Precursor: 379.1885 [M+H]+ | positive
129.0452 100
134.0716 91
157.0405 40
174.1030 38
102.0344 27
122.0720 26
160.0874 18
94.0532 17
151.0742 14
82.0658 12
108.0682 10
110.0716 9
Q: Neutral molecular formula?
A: C20H22N6O2
Q: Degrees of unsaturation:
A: 13
Q: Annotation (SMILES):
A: COC1CC(CNC(=O)c2cnc3cnccc3c2)N(c2cc(C)ncn2)C1
Q: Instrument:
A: Bruker timsTOF Pro 2
Q: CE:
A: 60 eV
Q: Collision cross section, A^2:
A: 197.7
